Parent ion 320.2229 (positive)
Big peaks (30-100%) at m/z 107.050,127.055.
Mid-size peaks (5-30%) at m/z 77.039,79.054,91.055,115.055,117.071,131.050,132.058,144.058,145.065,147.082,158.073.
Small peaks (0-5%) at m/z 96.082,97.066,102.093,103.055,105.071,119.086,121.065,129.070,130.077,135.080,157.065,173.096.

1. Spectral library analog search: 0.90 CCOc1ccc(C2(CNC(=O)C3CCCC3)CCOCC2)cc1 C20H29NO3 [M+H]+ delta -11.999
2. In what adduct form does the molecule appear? [M+H]+
3. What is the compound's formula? C19H29NO3
4. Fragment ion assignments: 145.065 C10H9O+, 144.058 C10H8O+, 132.058 C9H8O+, 131.050 C9H7O+, 127.055 C10H7+, 117.071 C9H9+, 107.050 C7H7O+, 77.039 C6H5+
5. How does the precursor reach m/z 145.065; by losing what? C9H21NO2
6. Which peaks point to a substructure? 77.039 = phenyl
7. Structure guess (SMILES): CCOc1ccc(C2(CNC(=O)CC(C)C)CCOCC2)cc1
8. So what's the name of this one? N-{[4-(4-ethoxyphenyl)oxan-4-yl]methyl}-3-methylbutanamide
9. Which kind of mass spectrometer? Bruker timsTOF Pro 2
10. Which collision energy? 60 eV
11. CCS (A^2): 182.9
